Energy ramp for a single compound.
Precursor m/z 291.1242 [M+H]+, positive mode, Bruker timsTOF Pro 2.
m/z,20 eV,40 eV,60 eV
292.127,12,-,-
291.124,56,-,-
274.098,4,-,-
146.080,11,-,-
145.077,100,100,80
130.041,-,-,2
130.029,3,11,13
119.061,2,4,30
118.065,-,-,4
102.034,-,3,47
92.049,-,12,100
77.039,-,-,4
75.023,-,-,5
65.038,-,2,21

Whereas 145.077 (C9H9N2+) is the most intense fragment under gentle conditions, 92.049 (C6H6N+) prevails under harsh ones.
{"fragments": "145.077 C9H9N2+, 130.029 C8H4NO+, 119.061 C7H7N2+, 102.034 C7H4N+, 92.049 C6H6N+", "formula": "C17H14N4O", "smiles": "CC(NC(=O)c1ccc(C#N)cc1)c1nc2ccccc2[nH]1", "name": "N-[(1S)-1-(1H-1,3-benzodiazol-2-yl)ethyl]-4-cyanobenzamide"}
